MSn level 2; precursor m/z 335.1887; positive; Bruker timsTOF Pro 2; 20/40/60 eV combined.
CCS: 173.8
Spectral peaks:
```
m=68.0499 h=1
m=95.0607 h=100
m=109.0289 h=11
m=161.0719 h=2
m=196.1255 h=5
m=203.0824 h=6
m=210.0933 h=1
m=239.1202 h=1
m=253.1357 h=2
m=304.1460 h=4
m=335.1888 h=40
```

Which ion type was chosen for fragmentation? [M+H]+
Formula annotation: C17H23FN4O2
Structure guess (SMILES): Cc1occc1C(=O)N(C)CC1CC(F)CN1Cc1ccnn1C
